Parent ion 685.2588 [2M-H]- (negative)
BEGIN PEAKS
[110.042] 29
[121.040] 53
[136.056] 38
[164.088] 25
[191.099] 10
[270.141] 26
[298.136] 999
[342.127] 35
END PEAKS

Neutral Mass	343.1332
Formula	C18H18FN3O3
Groups	carboxylic acid; amide; aniline nitrogen; benzene ring; pyridine; piperidine; aryl fluoride
Smiles	O=C(O)c1ccc(C(=O)N2CCC(Nc3ccc(F)cc3)CC2)nc1
Instrument	Bruker timsTOF Pro 2
Collision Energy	60 eV
Ccs	260.0
